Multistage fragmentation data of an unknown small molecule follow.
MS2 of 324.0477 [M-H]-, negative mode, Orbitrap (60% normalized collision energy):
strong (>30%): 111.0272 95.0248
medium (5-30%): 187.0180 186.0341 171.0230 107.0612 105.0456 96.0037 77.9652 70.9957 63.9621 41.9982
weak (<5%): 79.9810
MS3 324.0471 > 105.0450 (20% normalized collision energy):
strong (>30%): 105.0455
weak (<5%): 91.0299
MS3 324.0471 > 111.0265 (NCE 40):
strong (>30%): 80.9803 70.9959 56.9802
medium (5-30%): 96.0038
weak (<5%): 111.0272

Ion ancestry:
C13H14N3O3S2- -(C7H9NO3S2)-> C6H5N2-
C13H14N3O3S2- -(C7H7N3O3S)-> C6H7S-
{"formula": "C13H15N3O3S2", "smiles": "Cc1scc(C(=O)NS(=O)(=O)c2cnc3n2CCC3)c1C"}
